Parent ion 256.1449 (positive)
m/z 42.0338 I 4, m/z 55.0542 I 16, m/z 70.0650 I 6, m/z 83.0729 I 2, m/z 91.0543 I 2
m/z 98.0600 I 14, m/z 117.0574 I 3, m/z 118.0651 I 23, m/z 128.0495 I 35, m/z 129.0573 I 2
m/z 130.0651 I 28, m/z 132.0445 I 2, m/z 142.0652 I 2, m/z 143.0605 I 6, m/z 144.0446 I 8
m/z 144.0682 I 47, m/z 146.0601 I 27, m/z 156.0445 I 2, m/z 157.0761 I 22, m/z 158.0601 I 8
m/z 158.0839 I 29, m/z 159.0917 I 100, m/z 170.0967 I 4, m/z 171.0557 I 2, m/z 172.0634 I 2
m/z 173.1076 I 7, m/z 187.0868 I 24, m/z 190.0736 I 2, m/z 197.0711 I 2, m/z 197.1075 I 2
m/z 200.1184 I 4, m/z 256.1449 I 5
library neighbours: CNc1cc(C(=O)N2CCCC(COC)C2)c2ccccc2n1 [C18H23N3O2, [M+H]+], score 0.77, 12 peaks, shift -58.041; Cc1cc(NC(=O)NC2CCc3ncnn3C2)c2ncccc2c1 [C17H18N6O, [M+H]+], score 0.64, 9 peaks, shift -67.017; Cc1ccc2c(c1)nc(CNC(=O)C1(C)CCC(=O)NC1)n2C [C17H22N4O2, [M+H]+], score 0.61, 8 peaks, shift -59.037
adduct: [M+H]+
formula: C15H17N3O
fragments: 159.0917 C10H11N2+, 158.0839 C10H10N2+, 144.0682 C9H8N2+, 130.0651 C9H8N+, 128.0495 C9H6N+
rdbe: 9
smiles: C1CCN(C(=O)c2cc(NC)nc3ccccc23)C1
instrument: Orbitrap ID-X
collision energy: NCE 60
